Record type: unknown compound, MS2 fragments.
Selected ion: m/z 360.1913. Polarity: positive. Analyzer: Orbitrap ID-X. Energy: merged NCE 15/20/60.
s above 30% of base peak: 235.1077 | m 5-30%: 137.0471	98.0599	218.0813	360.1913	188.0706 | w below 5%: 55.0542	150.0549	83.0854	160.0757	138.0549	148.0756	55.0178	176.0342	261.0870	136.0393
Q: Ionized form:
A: [M+H]+
Q: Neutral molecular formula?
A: C19H25N3O4
Q: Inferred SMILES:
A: C(NC(=O)NC1CCCCC1)C1CC(=O)N(c2ccc3c(c2)OCO3)C1
